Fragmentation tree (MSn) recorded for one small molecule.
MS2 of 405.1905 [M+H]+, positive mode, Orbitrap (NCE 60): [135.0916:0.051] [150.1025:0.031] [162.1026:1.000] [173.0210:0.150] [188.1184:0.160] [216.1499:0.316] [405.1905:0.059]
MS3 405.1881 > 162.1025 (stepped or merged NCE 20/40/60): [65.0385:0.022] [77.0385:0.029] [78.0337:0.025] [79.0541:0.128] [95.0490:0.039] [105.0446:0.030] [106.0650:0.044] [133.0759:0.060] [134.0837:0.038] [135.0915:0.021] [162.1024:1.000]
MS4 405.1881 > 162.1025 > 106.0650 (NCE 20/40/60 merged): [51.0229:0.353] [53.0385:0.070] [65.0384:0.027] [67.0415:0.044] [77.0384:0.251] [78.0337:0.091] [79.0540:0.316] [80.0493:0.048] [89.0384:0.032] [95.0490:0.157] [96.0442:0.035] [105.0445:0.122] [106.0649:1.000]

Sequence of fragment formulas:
C21H24F3N4O+ -(C12H12F3NO)-> C9H12N3+ -(C2H4N2)-> C7H8N+
Formula: C21H23F3N4O
2D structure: O=C(NC1CCN(c2cc3c(nn2)CCCC3)CC1)c1cccc(C(F)(F)F)c1
